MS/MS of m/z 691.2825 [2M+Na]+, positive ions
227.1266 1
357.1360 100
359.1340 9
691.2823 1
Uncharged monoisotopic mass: 334.1463
Molecular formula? C16H22N4O2S
Connectivity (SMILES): CCCCc1c(C)nc2nc(SC3CC(C)OC3=O)nn2c1C
Instrument: Bruker timsTOF Pro 2
Which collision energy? stepped 20/40/60 eV
CCS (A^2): 260.1
